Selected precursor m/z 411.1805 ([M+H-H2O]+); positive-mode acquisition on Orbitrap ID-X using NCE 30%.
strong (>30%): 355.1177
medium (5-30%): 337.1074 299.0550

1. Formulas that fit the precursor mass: C24H28O7 (+0.7 ppm), C16H34FN4O2PS2 (-1.6 ppm), C15H33N4O6PS (-4.8 ppm); 77 CHNOPSFCl formulas within 5 ppm
2. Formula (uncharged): C24H28O7
3. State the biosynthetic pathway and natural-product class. Shikimates and Phenylpropanoids > Xanthones
4. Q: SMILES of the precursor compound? COc1c(O)cc2oc3cc(O)c(CC=C(C)C)c(O)c3c(=O)c2c1CCC(C)(C)O
5. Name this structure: Garcinone d
6. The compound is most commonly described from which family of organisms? Clusiaceae
